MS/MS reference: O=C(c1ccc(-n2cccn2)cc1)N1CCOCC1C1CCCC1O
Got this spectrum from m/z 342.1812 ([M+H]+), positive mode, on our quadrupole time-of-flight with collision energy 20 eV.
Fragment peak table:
86.060 | 75; 154.123 | 128; 171.056 | 1000; 214.098 | 60; 256.109 | 22; 324.172 | 392; 342.182 | 183
Collision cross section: 182.7
